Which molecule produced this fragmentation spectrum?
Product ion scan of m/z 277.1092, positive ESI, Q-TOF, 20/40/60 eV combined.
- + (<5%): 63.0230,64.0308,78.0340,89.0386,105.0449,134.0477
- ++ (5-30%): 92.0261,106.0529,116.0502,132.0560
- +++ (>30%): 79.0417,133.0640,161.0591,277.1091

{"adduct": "[M+H]+", "neutral_mass": "276.1011", "precursor_ion": "C16H13N4O+", "formula": "C16H12N4O", "groups": "nitrile; benzene ring", "name": "4-{[3-(1H-1,2,4-triazol-1-yl)phenoxy]methyl}benzonitrile", "smiles": "N#Cc1ccc(COc2cccc(-n3cncn3)c2)cc1"}
